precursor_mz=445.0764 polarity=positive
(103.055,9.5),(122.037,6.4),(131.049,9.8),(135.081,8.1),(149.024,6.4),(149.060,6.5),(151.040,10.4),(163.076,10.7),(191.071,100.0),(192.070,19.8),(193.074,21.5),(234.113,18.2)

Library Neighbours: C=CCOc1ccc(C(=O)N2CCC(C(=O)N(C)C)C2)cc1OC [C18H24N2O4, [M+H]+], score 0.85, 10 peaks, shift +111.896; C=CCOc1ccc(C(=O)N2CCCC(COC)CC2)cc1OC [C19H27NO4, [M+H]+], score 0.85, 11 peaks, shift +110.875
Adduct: [M+H]+
Formula: C21H21BrN2O4
Smiles: C=CCOc1ccc(C(=O)N2CCNC(=O)C2c2ccc(Br)cc2)cc1OC
Name: 3-(4-bromophenyl)-4-[3-methoxy-4-(prop-2-en-1-yloxy)benzoyl]piperazin-2-one
Instrument: Bruker timsTOF Pro 2
Collision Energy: 40 eV
Ccs: 200.5
